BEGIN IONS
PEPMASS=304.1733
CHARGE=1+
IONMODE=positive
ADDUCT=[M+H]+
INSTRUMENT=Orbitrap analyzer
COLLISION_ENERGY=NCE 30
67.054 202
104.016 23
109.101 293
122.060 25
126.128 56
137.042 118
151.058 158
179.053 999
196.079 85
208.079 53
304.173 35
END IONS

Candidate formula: C18H25NOS. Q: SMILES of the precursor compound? Cc1ccc(SCCC(=O)NCCC2=CCCCC2)cc1.
